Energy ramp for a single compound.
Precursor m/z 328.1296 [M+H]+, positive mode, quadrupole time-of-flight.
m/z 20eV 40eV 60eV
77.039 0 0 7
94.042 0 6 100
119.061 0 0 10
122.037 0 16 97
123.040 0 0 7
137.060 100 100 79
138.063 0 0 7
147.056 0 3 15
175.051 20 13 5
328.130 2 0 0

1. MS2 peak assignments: 175.051 C9H7N2O2+; 147.056 C8H7N2O+; 137.060 C8H9O2+
2. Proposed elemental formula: C17H17N3O4
3. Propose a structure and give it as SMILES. COc1ccc(CNC(=O)c2ccc3c(c2)[nH]c(=O)n3C)cc1O
